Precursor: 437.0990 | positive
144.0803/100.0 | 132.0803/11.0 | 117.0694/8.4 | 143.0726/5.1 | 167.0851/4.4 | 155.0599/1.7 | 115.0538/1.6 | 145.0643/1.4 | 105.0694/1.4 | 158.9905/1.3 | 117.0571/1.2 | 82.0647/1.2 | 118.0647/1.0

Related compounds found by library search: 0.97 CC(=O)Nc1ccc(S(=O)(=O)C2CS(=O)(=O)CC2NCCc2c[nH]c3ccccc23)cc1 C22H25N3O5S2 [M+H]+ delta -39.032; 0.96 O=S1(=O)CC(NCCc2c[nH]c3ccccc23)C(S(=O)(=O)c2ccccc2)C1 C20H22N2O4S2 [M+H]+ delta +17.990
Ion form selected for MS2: [M+H]+
Q: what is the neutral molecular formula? C20H21FN2O4S2
What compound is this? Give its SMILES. O=S1(=O)CC(NCCc2c[nH]c3ccccc23)C(S(=O)(=O)c2ccc(F)cc2)C1
Which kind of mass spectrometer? Orbitrap ID-X
CE: NCE 60%
